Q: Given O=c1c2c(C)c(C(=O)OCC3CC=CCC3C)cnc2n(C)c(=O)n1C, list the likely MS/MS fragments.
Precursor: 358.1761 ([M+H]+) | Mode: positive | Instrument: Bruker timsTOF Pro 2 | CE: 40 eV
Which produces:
over 30%	193.0612	250.0829 [C11H12N3O4+]
5 to 30%	166.0503
up to 5%	148.0396	165.0662	175.0505 [C9H7N2O2+]	232.0716 [C11H10N3O3+]
Ion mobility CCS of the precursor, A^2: 192.1
